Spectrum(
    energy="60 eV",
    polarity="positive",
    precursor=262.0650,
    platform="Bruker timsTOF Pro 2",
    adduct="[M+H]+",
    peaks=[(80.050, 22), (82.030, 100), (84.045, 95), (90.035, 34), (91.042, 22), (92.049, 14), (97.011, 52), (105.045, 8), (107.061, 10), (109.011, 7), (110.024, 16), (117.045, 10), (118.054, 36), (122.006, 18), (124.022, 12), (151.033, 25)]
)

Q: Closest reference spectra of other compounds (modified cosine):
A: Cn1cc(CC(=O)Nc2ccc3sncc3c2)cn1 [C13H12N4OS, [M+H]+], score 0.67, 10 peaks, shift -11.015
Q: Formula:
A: C12H11N3O2S
Q: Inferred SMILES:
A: Cc1cc(C(=O)Nc2sc(C)c(C)c2C#N)on1
